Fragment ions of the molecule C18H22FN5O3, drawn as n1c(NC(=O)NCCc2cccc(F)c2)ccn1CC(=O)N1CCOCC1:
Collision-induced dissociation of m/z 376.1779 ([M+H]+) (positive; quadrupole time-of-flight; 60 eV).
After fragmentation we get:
66.0338 : 3 C4H4N+, 69.0450 : 6 C3H5N2+, 70.0652 : 3 C4H8N+, 77.0386 : 24 C6H5+, 79.0293 : 5 C4H3N2+, 86.0598 : 4 C4H8NO+, 88.0760 : 4 C4H10NO+, 94.0400 : 2 C4H4N3+, 95.0249 : 4, 96.0559 : 66 C4H6N3+, 100.0761 : 34 C5H10NO+, 102.0466 : 3, 103.0544 : 100 C8H7+, 121.0480 : 3, 122.0353 : 79 C5H4N3O+, 123.0610 : 79 C8H8F+
Collision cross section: 193.1
